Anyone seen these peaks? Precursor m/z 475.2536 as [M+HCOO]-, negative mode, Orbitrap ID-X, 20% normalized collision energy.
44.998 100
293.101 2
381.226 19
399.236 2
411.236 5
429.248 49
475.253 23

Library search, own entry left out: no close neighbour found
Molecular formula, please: C22H38O8
Q: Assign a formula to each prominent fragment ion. 429.248 C22H37O8-, 381.226 C21H33O6-, 44.998 CHO2-
Ontology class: Organooxygen compounds / Carbohydrates and carbohydrate conjugates
Compound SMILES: C1(O)C(OC)OC(OC)C1(O)CCC1(C)C(C)CCC2(C)C1CC(O)C(O)C21CO1
